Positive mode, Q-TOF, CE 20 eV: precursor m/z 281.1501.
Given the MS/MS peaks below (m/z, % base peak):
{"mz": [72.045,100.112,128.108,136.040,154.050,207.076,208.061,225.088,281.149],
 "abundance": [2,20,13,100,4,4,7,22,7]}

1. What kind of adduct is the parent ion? [M+H]+
2. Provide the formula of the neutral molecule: C14H20N2O4
3. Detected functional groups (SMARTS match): ester; amide; pyridine
4. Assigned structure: Cc1ccc(C(=O)OC(C)C(=O)NC(C)(C)C)c(=O)[nH]1
